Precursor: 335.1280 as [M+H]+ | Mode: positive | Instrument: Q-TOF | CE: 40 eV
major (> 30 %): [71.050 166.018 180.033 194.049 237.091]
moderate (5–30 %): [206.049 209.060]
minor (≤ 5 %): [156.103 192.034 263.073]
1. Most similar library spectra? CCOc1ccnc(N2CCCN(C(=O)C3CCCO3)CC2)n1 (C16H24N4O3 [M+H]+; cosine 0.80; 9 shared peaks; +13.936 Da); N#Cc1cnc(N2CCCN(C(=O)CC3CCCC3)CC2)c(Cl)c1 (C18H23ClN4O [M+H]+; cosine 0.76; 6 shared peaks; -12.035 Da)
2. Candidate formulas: C11H16F2N6O4 (+1.8 ppm), C16H19ClN4O2 (+3.2 ppm), C11H24FO8P (+4.3 ppm), C14H23FN2O2S2 (+6.7 ppm), C13H20ClF5N2 (-8.4 ppm); 76 CHNOPSFCl formulas within 10 ppm
3. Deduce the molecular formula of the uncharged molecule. C16H19ClN4O2
4. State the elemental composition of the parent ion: C16H20ClN4O2+
5. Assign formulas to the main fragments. 194.049 C9H9ClN3+, 166.018 C7H5ClN3+, 71.050 C4H7O+
6. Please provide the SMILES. N#Cc1cnc(N2CCCN(C(=O)C3CCCO3)CC2)c(Cl)c1
